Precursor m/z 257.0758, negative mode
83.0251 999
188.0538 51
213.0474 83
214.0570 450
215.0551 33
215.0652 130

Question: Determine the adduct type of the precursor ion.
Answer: [M-H]-
Question: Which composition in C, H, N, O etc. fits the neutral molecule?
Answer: C14H14N2OS
Question: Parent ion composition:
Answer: C14H13N2OS-
Question: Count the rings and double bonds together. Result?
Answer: 9
Question: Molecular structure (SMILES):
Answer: CC(=O)Nc1nc(-c2ccc3c(c2)CCC3)cs1
Question: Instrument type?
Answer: Bruker timsTOF Pro 2
Question: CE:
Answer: 40 eV
Question: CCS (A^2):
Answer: 165.8
